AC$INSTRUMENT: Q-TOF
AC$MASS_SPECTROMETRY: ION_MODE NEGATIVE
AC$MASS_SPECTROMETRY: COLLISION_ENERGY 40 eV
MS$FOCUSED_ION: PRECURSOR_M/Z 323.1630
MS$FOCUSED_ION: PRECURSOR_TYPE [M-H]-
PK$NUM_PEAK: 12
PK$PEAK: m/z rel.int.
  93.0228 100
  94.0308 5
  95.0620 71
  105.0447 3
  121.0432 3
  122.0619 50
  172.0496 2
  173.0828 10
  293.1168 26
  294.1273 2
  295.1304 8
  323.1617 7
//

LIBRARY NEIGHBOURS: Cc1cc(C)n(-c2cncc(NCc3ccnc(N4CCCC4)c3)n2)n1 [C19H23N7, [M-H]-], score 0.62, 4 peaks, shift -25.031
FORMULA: C17H20N6O
SMILES: CCOc1cc(CNc2cncc(-n3nc(C)cc3C)n2)ccn1
